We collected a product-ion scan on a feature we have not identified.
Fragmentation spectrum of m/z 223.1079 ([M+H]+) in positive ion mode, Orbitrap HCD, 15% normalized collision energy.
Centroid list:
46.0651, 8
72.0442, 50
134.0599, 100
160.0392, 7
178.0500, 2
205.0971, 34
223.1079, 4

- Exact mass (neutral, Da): 222.1004
- Which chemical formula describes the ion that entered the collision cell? C11H15N2O3+
- What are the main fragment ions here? 205.0971 C11H13N2O2+; 134.0599 C8H8NO+; 72.0442 C3H6NO+
- Which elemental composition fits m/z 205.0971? C11H13N2O2+
- NEUTRAL_LOSSES: H2O (water) to 205.0971
- Which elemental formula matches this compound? C11H14N2O3
- how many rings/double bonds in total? 6
- Groups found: carboxylic acid; urea; benzene ring
- Structure, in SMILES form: Cc1ccc(NC(=O)N(C)C)c(C(=O)O)c1
